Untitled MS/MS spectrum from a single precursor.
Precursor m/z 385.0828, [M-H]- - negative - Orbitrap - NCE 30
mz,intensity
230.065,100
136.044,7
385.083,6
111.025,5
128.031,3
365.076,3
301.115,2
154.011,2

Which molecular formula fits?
C17H17F3N2O3S
What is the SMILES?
CCC(C)NS(=O)(=O)c1ccc(F)c(C(=O)Nc2ccc(F)c(F)c2)c1
